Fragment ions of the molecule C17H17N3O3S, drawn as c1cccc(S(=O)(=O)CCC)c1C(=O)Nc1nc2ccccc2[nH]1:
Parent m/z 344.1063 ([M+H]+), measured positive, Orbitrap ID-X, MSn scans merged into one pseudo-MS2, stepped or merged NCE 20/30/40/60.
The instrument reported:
>30% at m/z 168.995, 211.042, 104.026.
5-30% at m/z 66.046, 50.015, 76.031, 97.011, 65.039, 113.005, 94.041, 344.106.
<5% at m/z 85.011, 141.000, 41.038, 43.054, 105.033, 151.993, 121.028, 64.031, 53.039.
